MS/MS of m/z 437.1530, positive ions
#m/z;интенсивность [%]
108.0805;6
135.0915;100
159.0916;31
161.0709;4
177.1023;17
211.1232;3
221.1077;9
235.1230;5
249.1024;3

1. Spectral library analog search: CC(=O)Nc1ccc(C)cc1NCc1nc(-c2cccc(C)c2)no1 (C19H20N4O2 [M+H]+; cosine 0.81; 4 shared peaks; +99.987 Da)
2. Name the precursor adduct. [M+H]+
3. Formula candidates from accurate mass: C24H24N2O4S (+0.1 ppm), C19H24F4N2O3S (+3.1 ppm), C26H26Cl2N2 (-3.6 ppm), C14H26Cl2N10S (+4.0 ppm); 121 CHNOPSFCl formulas within 5 ppm
4. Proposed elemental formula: C24H24N2O4S
5. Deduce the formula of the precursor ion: C24H25N2O4S+
6. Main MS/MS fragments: 221.1077 C15H13N2+, 177.1023 C10H13N2O+, 159.0916 C10H11N2+, 135.0915 C8H11N2+, 108.0805 C7H10N+
7. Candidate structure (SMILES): CC(=O)Nc1ccc(C)cc1N(CC(=O)c1ccccc1)S(=O)(=O)c1ccc(C)cc1
8. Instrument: Orbitrap ID-X
9. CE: NCE 60%
